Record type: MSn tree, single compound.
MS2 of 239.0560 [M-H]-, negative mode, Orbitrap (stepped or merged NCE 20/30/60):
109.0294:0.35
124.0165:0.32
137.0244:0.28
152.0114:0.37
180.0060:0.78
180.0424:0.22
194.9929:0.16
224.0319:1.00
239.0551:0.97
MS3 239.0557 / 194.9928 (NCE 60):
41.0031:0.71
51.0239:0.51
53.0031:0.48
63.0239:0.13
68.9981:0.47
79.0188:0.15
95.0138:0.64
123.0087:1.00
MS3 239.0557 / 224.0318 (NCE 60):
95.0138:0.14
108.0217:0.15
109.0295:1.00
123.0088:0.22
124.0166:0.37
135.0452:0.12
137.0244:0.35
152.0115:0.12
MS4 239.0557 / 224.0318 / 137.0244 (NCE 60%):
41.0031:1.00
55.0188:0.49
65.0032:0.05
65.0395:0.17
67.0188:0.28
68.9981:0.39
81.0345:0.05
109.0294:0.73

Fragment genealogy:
C11H11O6-, minus C3H8 gives C8H3O6-
C11H11O6-, minus CH3 gives C10H8O6-, minus C3H3O3 gives C7H5O3-
formula: C11H12O6
class: Benzenoids > Benzene and substituted derivatives > Benzoic acids and derivatives
smiles: COc1c(O)cc2c(c1O)C(C(C)O)OC2=O
